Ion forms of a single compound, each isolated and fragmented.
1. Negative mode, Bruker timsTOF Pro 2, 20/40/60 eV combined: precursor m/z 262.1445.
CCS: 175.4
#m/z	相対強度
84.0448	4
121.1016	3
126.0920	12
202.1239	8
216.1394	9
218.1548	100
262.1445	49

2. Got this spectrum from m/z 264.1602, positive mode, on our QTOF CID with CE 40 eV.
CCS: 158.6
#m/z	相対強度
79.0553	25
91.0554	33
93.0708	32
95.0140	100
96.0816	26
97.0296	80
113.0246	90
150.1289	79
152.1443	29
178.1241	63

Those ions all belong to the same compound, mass 263.1518 from 262.1445 as [M-H]-; 263.1529 from 264.1602 as [M+H]+.
Formula: C15H21NO3
Q: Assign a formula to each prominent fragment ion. from the [M+H]+ precursor, 178.1241 C11H16NO+; 150.1289 C10H16N+; 113.0246 C5H5O3+; 97.0296 C5H5O2+; 95.0140 C5H3O2+
Structure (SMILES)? O=C(O)C1(C(=O)N2CCCC3(CC=CCC3)C2)CC1
What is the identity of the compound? 1-{2-azaspiro[5.5]undec-8-ene-2-carbonyl}cyclopropane-1-carboxylic acid
